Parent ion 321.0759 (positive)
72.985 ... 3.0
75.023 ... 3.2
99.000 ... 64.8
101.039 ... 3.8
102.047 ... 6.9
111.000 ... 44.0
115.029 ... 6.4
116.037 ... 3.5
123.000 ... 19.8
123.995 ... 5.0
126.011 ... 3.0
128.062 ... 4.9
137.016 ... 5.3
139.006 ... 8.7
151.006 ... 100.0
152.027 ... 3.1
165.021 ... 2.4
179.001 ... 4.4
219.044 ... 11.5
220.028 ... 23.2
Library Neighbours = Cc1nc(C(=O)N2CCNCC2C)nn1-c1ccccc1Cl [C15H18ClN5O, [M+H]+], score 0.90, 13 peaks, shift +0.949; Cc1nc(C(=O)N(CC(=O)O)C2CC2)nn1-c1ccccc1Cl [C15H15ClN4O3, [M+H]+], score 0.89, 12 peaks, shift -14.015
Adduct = [M+H]+
Formula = C14H13ClN4O3
Smiles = Cc1nc(C(=O)NC2(C(=O)O)CC2)nn1-c1ccccc1Cl
Instrument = Bruker timsTOF Pro 2
Collision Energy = 60 eV
Ccs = 173.9
